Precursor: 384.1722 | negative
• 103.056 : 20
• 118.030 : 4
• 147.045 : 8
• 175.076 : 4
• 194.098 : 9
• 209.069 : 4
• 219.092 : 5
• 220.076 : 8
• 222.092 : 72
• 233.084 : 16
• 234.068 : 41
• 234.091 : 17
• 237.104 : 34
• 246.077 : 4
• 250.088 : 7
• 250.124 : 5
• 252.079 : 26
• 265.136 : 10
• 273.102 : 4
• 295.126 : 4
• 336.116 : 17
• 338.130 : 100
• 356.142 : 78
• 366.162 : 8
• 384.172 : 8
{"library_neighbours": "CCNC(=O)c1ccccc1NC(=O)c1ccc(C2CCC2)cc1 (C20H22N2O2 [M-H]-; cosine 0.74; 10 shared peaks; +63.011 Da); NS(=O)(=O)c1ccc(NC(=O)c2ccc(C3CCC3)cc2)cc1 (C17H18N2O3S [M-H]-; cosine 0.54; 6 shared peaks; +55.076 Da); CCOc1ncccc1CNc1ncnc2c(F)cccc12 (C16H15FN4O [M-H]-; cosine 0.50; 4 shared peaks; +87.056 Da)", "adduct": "[M-H]-", "formula": "C24H23N3O2", "fragments": "356.142 C22H18N3O2-; 338.130 C22H16N3O-; 222.092 C15H12NO-", "neutral_losses": "C2H4 (ethylene) to 356.142", "smiles": "O=C(Nc1ccccc1C(=O)NCc1cccnc1)c1ccc(C2CCC2)cc1", "instrument": "Bruker timsTOF Pro 2", "collision_energy": "40 eV", "ccs": "198.1"}
